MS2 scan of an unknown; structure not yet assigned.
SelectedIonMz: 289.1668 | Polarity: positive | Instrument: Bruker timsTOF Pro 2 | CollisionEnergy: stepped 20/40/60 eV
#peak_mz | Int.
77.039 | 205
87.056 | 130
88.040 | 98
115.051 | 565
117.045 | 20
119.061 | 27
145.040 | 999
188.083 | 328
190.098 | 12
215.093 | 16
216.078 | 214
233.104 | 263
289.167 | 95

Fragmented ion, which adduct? [M+H]+. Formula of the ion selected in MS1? C15H21N4O2+. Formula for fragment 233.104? C11H13N4O2+. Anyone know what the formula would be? C15H20N4O2. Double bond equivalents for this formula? 8. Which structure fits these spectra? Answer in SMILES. CN(CC(=O)NC(C)(C)C)c1nc(-c2ccccc2)no1.
